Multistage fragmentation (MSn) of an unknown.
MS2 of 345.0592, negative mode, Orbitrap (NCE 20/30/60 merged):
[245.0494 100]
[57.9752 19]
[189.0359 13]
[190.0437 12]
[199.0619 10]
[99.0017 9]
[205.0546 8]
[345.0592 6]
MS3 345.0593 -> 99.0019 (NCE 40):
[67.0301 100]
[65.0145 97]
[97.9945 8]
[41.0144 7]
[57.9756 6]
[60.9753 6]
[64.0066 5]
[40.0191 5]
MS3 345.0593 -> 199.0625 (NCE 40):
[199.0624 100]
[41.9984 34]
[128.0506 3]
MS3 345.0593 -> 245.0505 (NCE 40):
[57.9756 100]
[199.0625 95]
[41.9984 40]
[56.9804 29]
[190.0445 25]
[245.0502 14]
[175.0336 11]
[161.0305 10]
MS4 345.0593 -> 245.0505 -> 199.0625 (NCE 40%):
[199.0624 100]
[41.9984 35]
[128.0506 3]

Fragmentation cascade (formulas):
C14H13N6OS2- -(C11H10N4OS)-> C3H3N2S-
C14H13N6OS2- -(C3H4N2S)-> C11H9N4OS- -(CH2S)-> C10H7N4O-
1. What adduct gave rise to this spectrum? [M-H]-
2. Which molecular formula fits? C14H14N6OS2
3. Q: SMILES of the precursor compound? Cc1ccc(-c2nnc(SCC(=O)Nc3nccs3)n2N)cc1
